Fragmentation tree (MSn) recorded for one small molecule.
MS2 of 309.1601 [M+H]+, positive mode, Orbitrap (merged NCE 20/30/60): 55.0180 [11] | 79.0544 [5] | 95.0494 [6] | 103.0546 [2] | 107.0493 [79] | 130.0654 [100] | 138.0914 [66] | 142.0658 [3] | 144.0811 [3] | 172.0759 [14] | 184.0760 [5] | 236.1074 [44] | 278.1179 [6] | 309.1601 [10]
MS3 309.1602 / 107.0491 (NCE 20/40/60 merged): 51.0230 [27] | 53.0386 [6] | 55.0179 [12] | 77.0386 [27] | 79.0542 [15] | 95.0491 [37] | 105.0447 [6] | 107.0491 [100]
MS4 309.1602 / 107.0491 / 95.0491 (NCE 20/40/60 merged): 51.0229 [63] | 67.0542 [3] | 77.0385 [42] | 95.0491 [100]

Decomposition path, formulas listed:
C19H21N2O2+, minus C12H14N2O gives C7H7O+, minus C gives C6H7O+
1. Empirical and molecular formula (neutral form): C19H20N2O2
2. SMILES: C(c1cccc(O)c1)N(C)C(=O)CCc1c[nH]c2ccccc12
